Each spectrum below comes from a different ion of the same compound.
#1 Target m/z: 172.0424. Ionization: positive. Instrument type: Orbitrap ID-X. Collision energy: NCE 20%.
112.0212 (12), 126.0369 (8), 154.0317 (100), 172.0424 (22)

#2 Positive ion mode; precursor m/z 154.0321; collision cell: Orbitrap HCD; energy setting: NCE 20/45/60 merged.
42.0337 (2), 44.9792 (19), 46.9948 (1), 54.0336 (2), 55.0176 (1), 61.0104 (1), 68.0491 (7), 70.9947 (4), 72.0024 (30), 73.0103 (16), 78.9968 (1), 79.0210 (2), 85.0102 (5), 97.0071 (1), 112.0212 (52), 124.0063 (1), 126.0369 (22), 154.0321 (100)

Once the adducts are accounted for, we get 171.0351 from 172.0424 as [M+H]+, 171.0354 from 154.0321 as [M+H-H2O]+.
- Based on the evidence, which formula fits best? C7H9NO2S
- Determine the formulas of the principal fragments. from the [M+H]+ precursor, 154.0317 C7H8NOS+, 126.0369 C6H8NS+, 112.0212 C5H6NS+
- Write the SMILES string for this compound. Cc1csc(CCC(=O)O)n1
